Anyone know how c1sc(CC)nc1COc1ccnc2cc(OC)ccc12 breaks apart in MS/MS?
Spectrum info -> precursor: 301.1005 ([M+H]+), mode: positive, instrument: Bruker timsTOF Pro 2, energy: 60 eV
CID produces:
MZ = 70.9959 126.0377 130.0658 133.0532 158.0604 198.0559 230.0287
Relative = 100 21 3 3 4 6 3
ion = - [C6H8NS+] [C9H8N+] [C8H7NO+] [C10H8NO+] - -
